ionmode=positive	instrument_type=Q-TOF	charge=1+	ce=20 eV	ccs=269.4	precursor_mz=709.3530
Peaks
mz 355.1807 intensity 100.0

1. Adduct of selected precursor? [2M+H]+
2. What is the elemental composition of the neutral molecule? C16H26N4O3S
3. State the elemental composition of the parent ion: C32H53N8O6S2+
